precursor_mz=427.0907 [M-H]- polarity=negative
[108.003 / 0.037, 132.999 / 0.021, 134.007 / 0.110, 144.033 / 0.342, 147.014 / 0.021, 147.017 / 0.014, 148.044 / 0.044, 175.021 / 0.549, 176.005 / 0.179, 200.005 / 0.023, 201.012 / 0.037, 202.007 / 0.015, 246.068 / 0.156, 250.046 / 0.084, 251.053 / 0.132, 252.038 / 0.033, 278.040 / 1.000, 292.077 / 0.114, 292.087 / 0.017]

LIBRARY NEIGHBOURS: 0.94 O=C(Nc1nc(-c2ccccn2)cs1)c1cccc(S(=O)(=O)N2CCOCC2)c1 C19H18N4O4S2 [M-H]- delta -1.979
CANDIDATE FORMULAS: C13H25F4N2O3PS2 (-0.1 ppm), C20H20N4O3S2 (+0.7 ppm), C12H17Cl2F3N10 (+3.0 ppm), C16H26ClO9P (-5.4 ppm), C31H12N2O (+7.0 ppm); 284 CHNOPSFCl formulas within 10 ppm
FORMULA: C20H20N4O3S2
SMILES: O=C(Nc1nc(-c2ccccn2)cs1)c1cccc(S(=O)(=O)N2CCCCC2)c1
INSTRUMENT: Bruker timsTOF Pro 2
COLLISION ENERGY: 60 eV
CCS: 206.6
